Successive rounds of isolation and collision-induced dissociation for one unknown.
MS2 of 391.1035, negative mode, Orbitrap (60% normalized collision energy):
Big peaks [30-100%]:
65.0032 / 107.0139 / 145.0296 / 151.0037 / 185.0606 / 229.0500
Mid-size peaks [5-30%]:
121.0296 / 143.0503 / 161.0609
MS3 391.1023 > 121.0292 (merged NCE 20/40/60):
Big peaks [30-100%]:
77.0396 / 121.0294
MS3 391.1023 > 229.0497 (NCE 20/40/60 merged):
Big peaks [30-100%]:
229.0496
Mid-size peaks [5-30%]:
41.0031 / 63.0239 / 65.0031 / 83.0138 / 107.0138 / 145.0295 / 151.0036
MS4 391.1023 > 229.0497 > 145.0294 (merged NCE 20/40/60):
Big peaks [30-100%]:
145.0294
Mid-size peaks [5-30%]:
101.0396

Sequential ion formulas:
C19H19O9- -(C12H14O7)-> C7H5O2-
C19H19O9- -(C6H10O5)-> C13H9O4-
Q: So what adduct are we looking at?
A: [M-H]-
Q: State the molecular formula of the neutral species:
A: C19H20O9
Q: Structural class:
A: Carbohydrates and carbohydrate conjugates
Q: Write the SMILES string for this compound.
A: O=C(c1ccccc1)c1c(O)cc(O)cc1OC1OC(CO)C(O)C(O)C1O
Q: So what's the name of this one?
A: garcimangosone D
